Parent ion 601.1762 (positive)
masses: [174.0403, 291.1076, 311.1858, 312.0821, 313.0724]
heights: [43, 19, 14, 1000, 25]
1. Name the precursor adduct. [2M+Na]+
2. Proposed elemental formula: C13H14F3NO3
3. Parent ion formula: C26H28F6N2NaO6+
4. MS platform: Bruker timsTOF Pro 2
5. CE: 60 eV
6. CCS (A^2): 237.3
